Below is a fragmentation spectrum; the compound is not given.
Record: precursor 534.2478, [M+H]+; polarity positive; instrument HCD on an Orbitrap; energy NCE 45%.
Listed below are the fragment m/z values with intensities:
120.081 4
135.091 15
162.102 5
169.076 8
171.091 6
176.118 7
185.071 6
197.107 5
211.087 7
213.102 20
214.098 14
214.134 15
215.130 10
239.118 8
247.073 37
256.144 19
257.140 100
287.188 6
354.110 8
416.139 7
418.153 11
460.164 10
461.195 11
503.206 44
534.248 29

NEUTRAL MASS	533.2402
PRECURSOR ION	C30H31F3N5O+
FRAGMENTS	503.206 C29H26F3N4O+; 461.195 C27H24F3N4+; 257.140 C14H17N4O+; 213.102 C13H13N2O+; 135.091 C8H11N2+
NEUTRAL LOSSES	CH5N (methylamine) to 503.206
FORMULA	C30H30F3N5O
RDBE	17
GROUPS	amide; secondary amine; aniline nitrogen; benzene ring; piperazine; pyrazole; trifluoromethyl
NAME	ILK-IN-2
SMILES	FC(F)(F)c1ccc(-c2ccc(-c3cc(CCC(=O)NC)n(-c4ccc(N5CCNCC5)cc4)n3)cc2)cc1
